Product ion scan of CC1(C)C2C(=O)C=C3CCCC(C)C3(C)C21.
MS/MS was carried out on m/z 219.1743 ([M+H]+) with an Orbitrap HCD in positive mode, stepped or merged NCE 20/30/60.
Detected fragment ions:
91.0541 13 C7H7+
105.0698 10 C8H9+
107.0491 14 C7H7O+
121.0648 100 C8H9O+
159.1170 14 C12H15+
163.1119 17 C11H15O+
177.1276 86 C12H17O+
219.1747 52 C15H23O+
